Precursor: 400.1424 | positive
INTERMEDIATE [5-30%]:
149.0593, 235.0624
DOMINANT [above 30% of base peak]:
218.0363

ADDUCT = [M+H]+
CANDIDATE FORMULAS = C21H22ClN3O3 (+0.4 ppm), C12H23F5N3O4P (+1.2 ppm), C15H23ClN7O2P (+3.0 ppm), C19H27ClNO4P (-3.8 ppm); 67 CHNOPSFCl formulas within 5 ppm
FORMULA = C21H22ClN3O3
PRECURSOR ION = C21H23ClN3O3+
SMILES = CCOc1ccc(C(=O)N2CCC3(CC2)NC(=O)c2cccc(Cl)c2N3)cc1
NAME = 8'-CHLORO-1-(4-ETHOXYBENZOYL)-3',4'-DIHYDRO-1'H-SPIRO[PIPERIDINE-4,2'-QUINAZOLIN]-4'-ONE
INSTRUMENT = Orbitrap ID-X
COLLISION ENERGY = NCE 30%
